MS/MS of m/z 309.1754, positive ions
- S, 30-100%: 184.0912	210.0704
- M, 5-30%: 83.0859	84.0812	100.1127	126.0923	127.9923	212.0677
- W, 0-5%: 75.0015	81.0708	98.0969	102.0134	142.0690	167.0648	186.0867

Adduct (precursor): [M+H]+. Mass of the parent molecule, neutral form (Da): 308.1671. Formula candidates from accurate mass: C15H24N4OS (+3.4 ppm), C7H20F4N8O (-4.9 ppm), C12H22F2N4O3 (+6.9 ppm); 23 CHNOPSFCl formulas within 10 ppm. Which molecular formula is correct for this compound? C15H24N4OS. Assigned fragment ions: 210.0704 C9H12N3OS+, 184.0912 C8H14N3S+, 126.0923 C7H12NO+, 84.0812 C5H10N+, 83.0859 C6H11+. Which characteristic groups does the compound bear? urea; pyrrolidine. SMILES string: CC1(C)CCCN1C(=O)Nc1nnc(C2CCCCC2)s1. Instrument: Bruker timsTOF Pro 2. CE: 40 eV. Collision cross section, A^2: 180.2.
